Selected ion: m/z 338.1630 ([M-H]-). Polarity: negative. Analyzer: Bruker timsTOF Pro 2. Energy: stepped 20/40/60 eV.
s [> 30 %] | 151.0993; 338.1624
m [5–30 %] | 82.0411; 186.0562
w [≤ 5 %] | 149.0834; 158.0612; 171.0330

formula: C18H21N5O2
rdbe: 11
groups: amide; methoxy; benzene ring; indole; piperidine
name: 2-(4-methoxy-1H-indol-3-yl)-1-[3-(4H-1,2,4-triazol-3-yl)piperidin-1-yl]ethan-1-one
smiles: COc1cccc2[nH]cc(CC(=O)N3CCCC(c4nnc[nH]4)C3)c12
